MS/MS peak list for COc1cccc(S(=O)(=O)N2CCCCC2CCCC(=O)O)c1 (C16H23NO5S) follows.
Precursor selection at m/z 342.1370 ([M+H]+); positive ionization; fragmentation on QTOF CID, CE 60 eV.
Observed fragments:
64.030 / 5 C5H4+
77.039 / 100 C6H5+
79.054 / 11 C6H7+
91.054 / 16 C7H7+
92.026 / 74 C6H4O+
93.070 / 5 C7H9+
95.086 / 5 C7H11+
107.050 / 35 C7H7O+
